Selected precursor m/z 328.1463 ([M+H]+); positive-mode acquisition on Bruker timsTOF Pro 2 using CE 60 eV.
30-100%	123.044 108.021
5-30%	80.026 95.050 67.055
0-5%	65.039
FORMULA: C18H18FN3O2
SMILES: CCc1occc1C(=O)N1CCN(c2cccc(F)c2C#N)CC1
